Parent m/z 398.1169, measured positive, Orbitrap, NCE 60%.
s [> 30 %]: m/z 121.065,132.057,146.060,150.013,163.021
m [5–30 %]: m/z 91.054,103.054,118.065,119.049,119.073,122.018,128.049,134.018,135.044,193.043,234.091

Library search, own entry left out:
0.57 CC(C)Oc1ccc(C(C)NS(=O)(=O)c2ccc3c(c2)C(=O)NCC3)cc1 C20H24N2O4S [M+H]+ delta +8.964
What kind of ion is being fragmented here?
[M+H]+
Determine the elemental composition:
C20H19N3O4S
Assign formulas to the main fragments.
146.060 C9H8NO+, 132.057 C9H8O+, 121.065 C8H9O+
Connectivity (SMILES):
COC(=O)C(Cc1ccccc1)NC(=O)c1snnc1-c1ccc(OC)cc1
